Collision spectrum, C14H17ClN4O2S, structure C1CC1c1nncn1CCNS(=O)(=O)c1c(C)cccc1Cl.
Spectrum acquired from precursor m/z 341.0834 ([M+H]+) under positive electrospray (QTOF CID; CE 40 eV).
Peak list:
Strong | 125.016
Medium | 110.072 [C5H8N3+]	153.022 [C5H5N4S+]	188.978 [C7H6ClO2S+]	232.020 [C9H11ClNO2S+]
Weak | 89.040 [C7H5+]	141.011
CCS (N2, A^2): 172.6
